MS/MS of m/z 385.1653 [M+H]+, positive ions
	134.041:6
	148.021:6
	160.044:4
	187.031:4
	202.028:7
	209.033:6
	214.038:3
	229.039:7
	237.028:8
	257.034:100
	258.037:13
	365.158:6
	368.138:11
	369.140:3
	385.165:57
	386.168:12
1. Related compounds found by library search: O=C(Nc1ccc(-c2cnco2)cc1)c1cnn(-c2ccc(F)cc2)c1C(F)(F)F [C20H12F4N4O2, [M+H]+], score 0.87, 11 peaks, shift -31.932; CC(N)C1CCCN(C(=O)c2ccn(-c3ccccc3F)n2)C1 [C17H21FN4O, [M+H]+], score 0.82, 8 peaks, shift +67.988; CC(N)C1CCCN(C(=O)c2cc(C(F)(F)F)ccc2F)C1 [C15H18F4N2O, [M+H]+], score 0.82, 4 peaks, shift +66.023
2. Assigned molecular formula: C18H20F4N4O
3. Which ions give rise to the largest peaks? 368.138 C18H18F4N3O+; 365.158 C18H20F3N4O+; 257.034 C11H5F4N2O+; 237.028 C11H4F3N2O+; 209.033 C10H4F3N2+
4. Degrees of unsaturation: 9
5. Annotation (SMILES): CC1(CN)CCN(C(=O)c2cnn(-c3ccccc3F)c2C(F)(F)F)CC1
6. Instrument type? Bruker timsTOF Pro 2
7. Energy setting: stepped 20/40/60 eV
8. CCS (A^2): 183.7
